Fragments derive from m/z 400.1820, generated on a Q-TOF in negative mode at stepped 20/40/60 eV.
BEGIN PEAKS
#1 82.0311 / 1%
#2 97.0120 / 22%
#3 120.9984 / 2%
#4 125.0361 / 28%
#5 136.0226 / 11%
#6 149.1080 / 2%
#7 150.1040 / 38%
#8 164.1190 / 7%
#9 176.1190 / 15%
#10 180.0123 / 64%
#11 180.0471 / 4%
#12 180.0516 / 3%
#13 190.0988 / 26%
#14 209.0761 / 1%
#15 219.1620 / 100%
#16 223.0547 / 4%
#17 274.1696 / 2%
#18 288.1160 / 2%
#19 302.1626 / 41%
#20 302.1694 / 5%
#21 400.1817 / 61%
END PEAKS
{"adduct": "[M-H]-", "neutral_mass": "401.1885", "candidate_formulas": "C20H27N5O2S (+1.8 ppm), C13H30ClFN7O2P (+5.4 ppm), C22H25F2N3O2 (-5.5 ppm), C21H28N3O3P (+6.1 ppm), C13H28FN5O8 (-7.3 ppm); 83 CHNOPSFCl formulas within 10 ppm", "formula": "C20H27N5O2S", "fragments": "302.1626 C15H20N5O2-; 219.1620 C12H19N4-; 180.0123 C8H6NO2S-; 150.1040 C8H12N3-; 125.0361 C5H5N2O2-", "rdbe": "10", "smiles": "Cc1cc(N2CCN(C(=O)CNC(=O)c3ccc(C)s3)CC2)nc(C(C)C)n1"}
